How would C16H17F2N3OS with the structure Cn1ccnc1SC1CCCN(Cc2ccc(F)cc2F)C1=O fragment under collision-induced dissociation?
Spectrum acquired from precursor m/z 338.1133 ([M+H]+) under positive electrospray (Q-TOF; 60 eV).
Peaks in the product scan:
{"mz": [83.0613, 101.0204, 107.0297, 114.0252, 115.0332, 127.0359], "intensity": [68, 37, 24, 60, 80, 1000], "ion": ["C4H7N2+", "", "C7H4F+", "", "", "C7H5F2+"]}
CCS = 173.8
